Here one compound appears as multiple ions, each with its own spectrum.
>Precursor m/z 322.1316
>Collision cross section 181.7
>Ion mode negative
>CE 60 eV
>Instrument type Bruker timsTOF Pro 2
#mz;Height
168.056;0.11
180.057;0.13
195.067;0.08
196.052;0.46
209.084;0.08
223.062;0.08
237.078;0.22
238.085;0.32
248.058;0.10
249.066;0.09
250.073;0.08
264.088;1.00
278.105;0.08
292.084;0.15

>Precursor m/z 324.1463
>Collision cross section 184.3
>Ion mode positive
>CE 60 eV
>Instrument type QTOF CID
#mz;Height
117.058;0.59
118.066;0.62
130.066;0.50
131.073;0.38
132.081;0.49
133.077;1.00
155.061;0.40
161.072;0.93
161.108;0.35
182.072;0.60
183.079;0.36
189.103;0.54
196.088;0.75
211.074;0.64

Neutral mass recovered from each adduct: 323.1389 from 322.1316 as [M-H]-; 323.1390 from 324.1463 as [M+H]+.
1. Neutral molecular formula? C17H17N5O2
2. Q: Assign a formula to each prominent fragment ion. from the [M+H]+ precursor, 189.103 C11H13N2O+; 161.072 C9H9N2O+; 133.077 C8H9N2+; 118.066 C8H8N+; 117.058 C8H7N+
3. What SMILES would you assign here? CCN1C(=O)CCc2cc(Nc3ncnc4onc(C)c34)ccc21
